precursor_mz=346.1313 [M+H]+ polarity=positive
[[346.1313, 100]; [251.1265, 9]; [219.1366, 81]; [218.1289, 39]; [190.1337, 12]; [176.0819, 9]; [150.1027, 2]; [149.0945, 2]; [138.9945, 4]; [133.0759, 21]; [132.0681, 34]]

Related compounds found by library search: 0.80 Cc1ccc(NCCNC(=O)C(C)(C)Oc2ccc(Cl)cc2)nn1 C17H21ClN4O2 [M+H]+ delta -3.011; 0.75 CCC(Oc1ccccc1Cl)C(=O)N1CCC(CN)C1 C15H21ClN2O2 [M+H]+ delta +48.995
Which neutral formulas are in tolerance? C18H20ClN3O2 (-1.1 ppm), C11H20ClN9S (-3.1 ppm), C15H21ClFN3O3 (-4.4 ppm), C15H20FNO7 (+4.8 ppm); 29 CHNOPSFCl formulas within 5 ppm
From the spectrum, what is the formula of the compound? C18H20ClN3O2
Loss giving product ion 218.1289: C6H5ClO
Proposed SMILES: CC(C)(Oc1ccc(Cl)cc1)C(=O)NC1CN(c2ccccn2)C1
Instrument: Orbitrap ID-X
CE: NCE 20
